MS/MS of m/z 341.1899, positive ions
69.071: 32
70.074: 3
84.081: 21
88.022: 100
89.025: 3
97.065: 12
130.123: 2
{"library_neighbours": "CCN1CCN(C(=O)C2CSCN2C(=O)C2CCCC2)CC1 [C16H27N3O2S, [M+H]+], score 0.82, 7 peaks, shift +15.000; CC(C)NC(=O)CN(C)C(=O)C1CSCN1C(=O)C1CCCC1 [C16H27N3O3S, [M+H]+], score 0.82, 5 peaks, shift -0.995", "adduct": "[M+H]+", "candidate_formulas": "C17H28N2O3S (+1.6 ppm), C15H30FO5P (+3.3 ppm), C13H27F2N4O2P (-4.0 ppm), C14H32N2O3S2 (-8.3 ppm); 40 CHNOPSFCl formulas within 10 ppm", "formula": "C17H28N2O3S", "fragments": "97.065 C6H9O+; 88.022 C3H6NS+; 84.081 C5H10N+; 69.071 C5H9+", "rdbe": "5", "smiles": "C1CN(C(=O)C2CSCN2C(=O)C2CCCC2)CCC1OCC", "name": "1-(3-cyclopentanecarbonyl-1,3-thiazolidine-4-carbonyl)-4-ethoxypiperidine", "instrument": "Bruker timsTOF Pro 2", "collision_energy": "60 eV", "ccs": "181.9"}
